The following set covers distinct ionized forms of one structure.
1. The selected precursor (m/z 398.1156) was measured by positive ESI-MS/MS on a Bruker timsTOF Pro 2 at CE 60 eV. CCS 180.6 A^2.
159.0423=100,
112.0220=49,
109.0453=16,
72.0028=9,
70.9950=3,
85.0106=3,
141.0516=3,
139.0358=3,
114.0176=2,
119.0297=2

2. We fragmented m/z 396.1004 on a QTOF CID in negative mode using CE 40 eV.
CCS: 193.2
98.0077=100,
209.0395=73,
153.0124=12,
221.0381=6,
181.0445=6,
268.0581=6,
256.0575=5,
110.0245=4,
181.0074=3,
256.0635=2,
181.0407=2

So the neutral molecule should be 397.1083 from 398.1156 as [M+H]+, 397.1077 from 396.1004 as [M-H]-.
Elemental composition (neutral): C18H18F3N3O2S
For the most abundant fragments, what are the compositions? from the [M+H]+ precursor, 159.0423 C8H6F3+, 112.0220 C5H6NS+, 109.0453 C7H6F+
Annotated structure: Cc1csc(CNC(=O)C2CC(=O)N(Cc3cccc(C(F)(F)F)c3)C2)n1
